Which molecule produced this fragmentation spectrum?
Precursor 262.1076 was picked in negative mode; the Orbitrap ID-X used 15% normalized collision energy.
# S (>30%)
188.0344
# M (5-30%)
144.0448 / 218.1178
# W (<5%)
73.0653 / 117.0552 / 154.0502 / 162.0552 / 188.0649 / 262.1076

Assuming [M-H]-, what neutral mass results? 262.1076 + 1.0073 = 263.1149 Da.
Only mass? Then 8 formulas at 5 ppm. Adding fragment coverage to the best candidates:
C8H18N5O3P +0.6 ppm, 89%
C7H14FN7O3 +2.5 ppm, 93%
C12H19F2NOS -2.5 ppm, 81%
C5H16F3N7S +3.3 ppm, 81%
C14H17NO4 -3.4 ppm, 99%
The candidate C14H17NO4 wins on explained fragment intensity; error -3.4 ppm, RDBE 7.
Product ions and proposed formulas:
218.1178 C13H16NO2-, loss of carbon dioxide (CO2)
188.0344 C10H6NO3-, loss of C4H10O
162.0552 C9H8NO2-, loss of a Boc group, as isobutene + CO2 (C5H8O2)
144.0448 C9H6NO-, loss of C5H10O3
Substructures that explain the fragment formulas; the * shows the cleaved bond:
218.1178 *c1cccc2c1N(C(=O)OC(C)(C)C)CC2
188.0344 *C(=O)N1CCc2cccc(C(=O)O)c21
162.0552 *N1CCc2cccc(C(=O)O)c21
Candidate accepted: CC(C)(C)OC(=O)N1CCc2cccc(C(=O)O)c21, C14H17NO4.
